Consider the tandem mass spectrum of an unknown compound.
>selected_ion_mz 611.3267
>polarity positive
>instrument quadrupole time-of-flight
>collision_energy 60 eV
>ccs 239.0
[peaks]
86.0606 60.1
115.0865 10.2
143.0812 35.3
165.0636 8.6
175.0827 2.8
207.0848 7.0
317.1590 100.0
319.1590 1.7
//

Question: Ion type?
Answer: [2M+Na]+
Question: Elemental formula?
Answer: C14H22N4O3
Question: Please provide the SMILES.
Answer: NC(=O)C1COCCN1Cc1noc(C2CCCCC2)n1
